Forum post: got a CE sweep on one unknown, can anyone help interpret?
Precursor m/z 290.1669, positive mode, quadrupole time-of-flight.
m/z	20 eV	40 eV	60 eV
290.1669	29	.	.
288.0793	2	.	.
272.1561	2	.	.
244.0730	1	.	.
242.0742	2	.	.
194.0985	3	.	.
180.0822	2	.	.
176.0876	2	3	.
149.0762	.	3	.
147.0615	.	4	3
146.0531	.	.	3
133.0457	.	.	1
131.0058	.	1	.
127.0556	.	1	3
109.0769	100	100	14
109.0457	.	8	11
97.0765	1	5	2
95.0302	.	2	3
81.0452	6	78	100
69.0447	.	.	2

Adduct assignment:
[M+H]+
Give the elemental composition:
C16H20FN3O
Best-matching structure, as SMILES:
CCn1nccc1CN1CC(O)CC1c1ccc(F)cc1
